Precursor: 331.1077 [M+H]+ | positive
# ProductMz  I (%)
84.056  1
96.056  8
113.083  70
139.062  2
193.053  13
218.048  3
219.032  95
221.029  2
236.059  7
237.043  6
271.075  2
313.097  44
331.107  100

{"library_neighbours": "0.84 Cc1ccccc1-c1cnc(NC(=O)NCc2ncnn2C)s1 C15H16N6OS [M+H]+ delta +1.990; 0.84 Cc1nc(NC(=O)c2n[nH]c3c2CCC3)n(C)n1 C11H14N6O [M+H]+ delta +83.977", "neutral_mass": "330.0996", "candidate_formulas": "C13H20ClN4O2P (-2.5 ppm), C15H15ClN6O (+2.5 ppm), C14H20Cl2N4O (-3.0 ppm), C18H11FN6 (-7.6 ppm), C9H20Cl2N6O3 (+9.2 ppm); 77 CHNOPSFCl formulas within 10 ppm", "formula": "C15H15ClN6O", "fragments": "313.097 C15H14ClN6+, 219.032 C11H8ClN2O+, 193.053 C10H10ClN2+, 113.083 C4H9N4+, 96.056 C4H6N3+", "groups": "amide; benzene ring; imidazole; aryl chloride", "smiles": "Cc1[nH]c(-c2cccc(Cl)c2)nc1C(=O)NCCc1nnc[nH]1", "instrument": "Bruker timsTOF Pro 2", "collision_energy": "20 eV", "ccs": "186.4"}
